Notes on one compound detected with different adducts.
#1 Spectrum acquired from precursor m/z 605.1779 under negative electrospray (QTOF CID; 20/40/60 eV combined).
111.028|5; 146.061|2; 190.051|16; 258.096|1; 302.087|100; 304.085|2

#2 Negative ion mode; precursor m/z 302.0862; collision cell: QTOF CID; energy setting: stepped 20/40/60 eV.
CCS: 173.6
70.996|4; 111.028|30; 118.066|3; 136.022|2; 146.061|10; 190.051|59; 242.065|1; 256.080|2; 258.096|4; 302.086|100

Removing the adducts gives 303.0926 from 605.1779 as [2M-H]-; 303.0935 from 302.0862 as [M-H]-.
Formula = C16H17NO3S
Fragments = from the [2M-H]- precursor, 302.087 C16H16NO3S-, 190.051 C10H8NO3-, 111.028 C6H7S-
Smiles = Cc1cc(C)c(C(=O)Nc2cccc(CCC(=O)O)c2)s1
